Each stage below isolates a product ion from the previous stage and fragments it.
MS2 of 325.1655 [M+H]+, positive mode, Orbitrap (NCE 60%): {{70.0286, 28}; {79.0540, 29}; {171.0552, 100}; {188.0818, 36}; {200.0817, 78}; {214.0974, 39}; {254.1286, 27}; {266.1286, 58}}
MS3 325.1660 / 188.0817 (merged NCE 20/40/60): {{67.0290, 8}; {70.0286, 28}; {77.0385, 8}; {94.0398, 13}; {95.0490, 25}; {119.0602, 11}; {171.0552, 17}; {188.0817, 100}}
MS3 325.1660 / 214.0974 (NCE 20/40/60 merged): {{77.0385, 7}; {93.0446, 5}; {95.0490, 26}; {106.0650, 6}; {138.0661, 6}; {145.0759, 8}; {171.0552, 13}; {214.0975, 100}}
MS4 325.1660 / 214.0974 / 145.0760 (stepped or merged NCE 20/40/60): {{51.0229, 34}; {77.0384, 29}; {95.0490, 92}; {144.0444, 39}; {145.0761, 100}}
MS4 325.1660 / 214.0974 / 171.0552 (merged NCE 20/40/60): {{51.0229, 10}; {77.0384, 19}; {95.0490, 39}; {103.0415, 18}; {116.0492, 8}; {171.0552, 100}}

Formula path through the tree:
C18H21N4O2+, minus C8H11NO gives C10H10N3O+
C18H21N4O2+, minus C6H9NO gives C12H12N3O+, minus C3H3NO gives C9H9N2+
C18H21N4O2+, minus C6H9NO gives C12H12N3O+, minus C2H5N gives C10H7N2O+
- Deduce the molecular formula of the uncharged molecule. C18H20N4O2
- Substance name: 7-(4-phenoxypyrimidin-2-yl)-2,7-diazaspiro[4.5]decan-3-one
- Connectivity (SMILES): O=C1CC2(CCCN(c3nccc(Oc4ccccc4)n3)C2)CN1
